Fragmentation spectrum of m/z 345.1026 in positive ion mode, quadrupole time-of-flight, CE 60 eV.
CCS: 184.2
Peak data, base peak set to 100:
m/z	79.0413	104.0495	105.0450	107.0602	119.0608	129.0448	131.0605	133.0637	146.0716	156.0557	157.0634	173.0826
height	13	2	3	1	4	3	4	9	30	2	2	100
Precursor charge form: [M+H]+. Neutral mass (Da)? 344.0943. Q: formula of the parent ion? C16H17N4O3S+. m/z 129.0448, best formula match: C8H5N2+. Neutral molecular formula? C16H16N4O3S. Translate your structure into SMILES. COc1ccccc1S(=O)(=O)Nc1cc(-c2ccncc2)nn1C.
